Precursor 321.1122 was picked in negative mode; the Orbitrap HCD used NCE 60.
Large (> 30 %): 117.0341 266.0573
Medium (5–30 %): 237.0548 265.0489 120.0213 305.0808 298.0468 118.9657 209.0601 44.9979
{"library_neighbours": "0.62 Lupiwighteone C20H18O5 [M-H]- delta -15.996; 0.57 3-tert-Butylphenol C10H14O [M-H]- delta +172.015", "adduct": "[M-H]-", "neutral_mass": "322.1205", "formula": "C20H18O4", "fragments": "305.0808 C19H13O4-; 266.0573 C16H10O4-; 265.0489 C16H9O4-; 237.0548 C15H9O3-; 117.0341 C8H5O-", "neutral_losses": "C4H8 (butene) to 265.0489", "smiles": "CC(C)=CCc1cc2c(=O)cc(-c3ccc(O)cc3)oc2cc1O", "name": "Licoflavone A", "main_genus": "Glycyrrhiza"}
